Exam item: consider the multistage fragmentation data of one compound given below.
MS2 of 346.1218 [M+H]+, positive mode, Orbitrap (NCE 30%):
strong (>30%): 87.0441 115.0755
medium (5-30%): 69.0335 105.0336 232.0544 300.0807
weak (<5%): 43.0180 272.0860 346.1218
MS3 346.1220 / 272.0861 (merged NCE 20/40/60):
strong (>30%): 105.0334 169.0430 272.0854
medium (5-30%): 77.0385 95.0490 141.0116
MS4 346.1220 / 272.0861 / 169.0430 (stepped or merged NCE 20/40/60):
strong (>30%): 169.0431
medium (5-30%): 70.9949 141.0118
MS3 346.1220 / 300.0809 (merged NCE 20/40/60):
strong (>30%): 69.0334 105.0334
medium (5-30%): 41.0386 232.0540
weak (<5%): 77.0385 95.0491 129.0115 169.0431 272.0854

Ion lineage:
C17H20N3O3S+, minus C3H6O2 gives C14H14N3OS+, minus C7H5N gives C7H9N2OS+
C17H20N3O3S+, minus C2H6O gives C15H14N3O2S+
1. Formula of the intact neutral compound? C17H19N3O3S
2. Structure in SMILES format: CCOC(=O)CCCSc1ccc(NC(=O)c2ccccc2)nn1
